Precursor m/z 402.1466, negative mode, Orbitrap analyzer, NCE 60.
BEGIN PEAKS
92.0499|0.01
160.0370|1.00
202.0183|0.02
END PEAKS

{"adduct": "[M-H]-", "candidate_formulas": "C16H21N9O2S (0.0 ppm), C10H20F3N9O5 (-0.2 ppm), C18H24F3N3O2S (-0.6 ppm), C15H23ClFN7O3 (+0.9 ppm); 61 CHNOPSFCl formulas within 5 ppm", "formula": "C18H24F3N3O2S", "groups": "tertiary amine, urea, thioether, benzene ring, trifluoromethyl", "smiles": "O=C(NCC1(N2CCSCC2)CCOCC1)Nc1cccc(C(F)(F)F)c1"}
